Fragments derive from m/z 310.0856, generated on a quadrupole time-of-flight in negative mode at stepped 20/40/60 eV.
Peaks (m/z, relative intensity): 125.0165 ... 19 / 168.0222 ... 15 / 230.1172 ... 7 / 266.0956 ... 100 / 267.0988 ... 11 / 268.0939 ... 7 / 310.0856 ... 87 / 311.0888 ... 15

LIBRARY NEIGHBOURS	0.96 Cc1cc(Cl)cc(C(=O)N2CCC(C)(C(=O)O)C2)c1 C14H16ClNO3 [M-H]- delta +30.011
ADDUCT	[M-H]-
FORMULA	C15H18ClNO4
SMILES	O=C(O)C(NC(=O)c1ccc(Cl)c(C)c1)C1CCOCC1
NAME	2-[(4-chloro-3-methylphenyl)formamido]-2-(oxan-4-yl)acetic acid
